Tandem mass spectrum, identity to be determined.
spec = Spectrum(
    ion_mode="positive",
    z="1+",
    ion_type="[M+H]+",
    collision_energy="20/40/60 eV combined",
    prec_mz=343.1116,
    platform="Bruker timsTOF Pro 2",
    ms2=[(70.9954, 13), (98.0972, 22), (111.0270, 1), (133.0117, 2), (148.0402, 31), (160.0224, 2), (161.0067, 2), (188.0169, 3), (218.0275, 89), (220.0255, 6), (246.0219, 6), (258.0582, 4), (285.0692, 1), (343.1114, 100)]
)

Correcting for [M+H]+, the parent compound comes out at 343.1116 - 1.0073 = 342.1043 Da.
Of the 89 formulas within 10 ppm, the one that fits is C18H18N2O3S (+1.5 ppm, RDBE 11).
Peak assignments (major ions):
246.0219 C12H8NO3S+, loss of C6H11N
218.0275 C11H8NO2S+, loss of C7H11NO
188.0169 C10H6NOS+, loss of C8H13NO2
98.0972 C6H12N+, loss of C12H7NO3S
Fragments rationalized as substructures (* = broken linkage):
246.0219 *C(=O)Cc1csc(-c2ccc3c(c2)OCO3)n1
218.0275 *Cc1csc(-c2ccc3c(c2)OCO3)n1
98.0972 *N(CC=C)CC=C
Final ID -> C=CCN(CC=C)C(=O)Cc1csc(-c2ccc3c(c2)OCO3)n1 | C18H18N2O3S
Closely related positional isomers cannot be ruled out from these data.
